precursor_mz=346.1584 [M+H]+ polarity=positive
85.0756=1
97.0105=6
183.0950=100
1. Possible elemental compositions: C18H23N3O2S (+0.1 ppm), C12H29Cl2N5S (-2.7 ppm), C15H21F6NO (-4.7 ppm); 29 CHNOPSFCl formulas within 5 ppm
2. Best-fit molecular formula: C18H23N3O2S
3. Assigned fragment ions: 183.0950 C9H15N2S+, 97.0105 C5H5S+
4. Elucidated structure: CCOc1ccc(NC(=O)N2CCN(Cc3ccsc3)CC2)cc1
5. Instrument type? Orbitrap ID-X
6. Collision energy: NCE 20
